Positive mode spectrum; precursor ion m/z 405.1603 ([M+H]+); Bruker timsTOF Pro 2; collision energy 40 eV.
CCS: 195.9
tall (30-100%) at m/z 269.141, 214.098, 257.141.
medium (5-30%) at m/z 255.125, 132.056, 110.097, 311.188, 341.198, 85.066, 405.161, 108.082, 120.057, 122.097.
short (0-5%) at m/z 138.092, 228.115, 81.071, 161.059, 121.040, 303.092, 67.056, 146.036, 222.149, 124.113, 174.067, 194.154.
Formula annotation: C19H24N4O4S. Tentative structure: O=S(=O)(C1CCOCC1)N1CC2CCCC2(c2nc(-c3cccnc3)no2)C1.
